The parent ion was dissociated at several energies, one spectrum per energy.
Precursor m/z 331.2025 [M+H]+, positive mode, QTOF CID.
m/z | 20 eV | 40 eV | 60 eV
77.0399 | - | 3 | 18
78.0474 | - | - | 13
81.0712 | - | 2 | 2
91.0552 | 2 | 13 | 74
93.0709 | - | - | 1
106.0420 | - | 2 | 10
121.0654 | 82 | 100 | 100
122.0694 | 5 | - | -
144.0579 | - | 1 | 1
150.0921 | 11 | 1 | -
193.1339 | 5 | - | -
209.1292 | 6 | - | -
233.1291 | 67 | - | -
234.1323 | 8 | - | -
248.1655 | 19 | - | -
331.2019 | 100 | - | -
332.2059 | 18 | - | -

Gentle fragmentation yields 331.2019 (C19H27N2O3+) as the main ion, while stronger fragmentation makes 121.0654 (C8H9O+) the main ion.
{"formula": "C19H26N2O3", "smiles": "C1CC(N(CC(=O)NCC#C)Cc2cccc(OC)c2)CCC1O", "name": "2-[(4-hydroxycyclohexyl)[(3-methoxyphenyl)methyl]amino]-N-(prop-2-yn-1-yl)acetamide"}
